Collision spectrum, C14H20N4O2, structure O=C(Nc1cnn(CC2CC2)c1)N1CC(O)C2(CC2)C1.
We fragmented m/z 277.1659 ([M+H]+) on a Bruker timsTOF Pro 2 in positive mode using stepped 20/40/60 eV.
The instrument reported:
strong (>30%): 96.081 [C6H10N+] 164.083 [C8H10N3O+] 223.120 [C10H15N4O2+] 277.166 [C14H21N4O2+]
medium (5-30%): 94.065 [C6H8N+] 110.035 [C4H4N3O+] 122.035 [C5H4N3O+] 205.109 [C10H13N4O+]
CCS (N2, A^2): 174.3
